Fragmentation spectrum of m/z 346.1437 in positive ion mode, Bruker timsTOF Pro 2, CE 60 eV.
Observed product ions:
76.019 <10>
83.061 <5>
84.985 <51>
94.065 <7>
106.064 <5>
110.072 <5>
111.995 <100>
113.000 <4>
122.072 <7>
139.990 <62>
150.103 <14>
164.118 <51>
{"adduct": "[M+H]+", "formula": "C17H20ClN5O", "smiles": "CC1(c2cc(N3CCN(C(=O)c4ccncc4Cl)CC3)[nH]n2)CC1"}
